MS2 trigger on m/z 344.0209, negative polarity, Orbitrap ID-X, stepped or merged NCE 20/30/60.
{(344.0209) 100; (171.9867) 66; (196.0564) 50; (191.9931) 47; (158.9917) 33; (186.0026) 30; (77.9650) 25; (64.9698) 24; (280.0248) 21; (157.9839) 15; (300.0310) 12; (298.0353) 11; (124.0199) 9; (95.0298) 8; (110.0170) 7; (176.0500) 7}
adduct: [M-H]-
neutral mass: 345.0283
formula: C14H10F3NO4S
fragments: 300.0310 C13H9F3NO2S-, 280.0248 C13H8F2NO2S-, 191.9931 C6H4F2NO2S-, 186.0026 C7H5FNO2S-, 158.9917 C6H4FO2S-, 157.9839 C6H3FO2S-, 77.9650 NO2S-, 64.9698 HO2S-
neutral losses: CO2 (carbon dioxide) to 300.0310
smiles: O=C(O)c1ccc(F)c(CNS(=O)(=O)c2ccc(F)cc2F)c1
